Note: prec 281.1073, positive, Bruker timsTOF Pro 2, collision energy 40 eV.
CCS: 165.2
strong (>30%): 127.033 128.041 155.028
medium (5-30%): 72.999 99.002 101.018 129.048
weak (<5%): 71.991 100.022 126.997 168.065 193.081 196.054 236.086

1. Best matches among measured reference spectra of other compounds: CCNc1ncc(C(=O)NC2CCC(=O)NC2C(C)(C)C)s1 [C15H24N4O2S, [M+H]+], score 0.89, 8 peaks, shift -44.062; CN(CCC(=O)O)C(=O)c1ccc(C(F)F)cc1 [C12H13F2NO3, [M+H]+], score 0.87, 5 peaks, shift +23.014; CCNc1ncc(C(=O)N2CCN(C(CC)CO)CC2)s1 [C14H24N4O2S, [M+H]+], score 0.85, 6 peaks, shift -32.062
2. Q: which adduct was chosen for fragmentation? [M+H]+
3. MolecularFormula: C12H16N4O2S
4. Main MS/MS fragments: 236.086 C11H14N3OS+, 155.028 C6H7N2OS+, 129.048 C5H9N2S+, 128.041 C5H8N2S+, 127.033 C5H7N2S+, 101.018 C3H5N2S+, 99.002 C3H3N2S+
5. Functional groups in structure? amide; pyrrolidine; thiazole
6. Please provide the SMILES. CCNc1ncc(C(=O)N2CC3CC2(C(N)=O)C3)s1
7. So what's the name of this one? 2-[2-(ethylamino)-1,3-thiazole-5-carbonyl]-2-azabicyclo[2.1.1]hexane-1-carboxamide
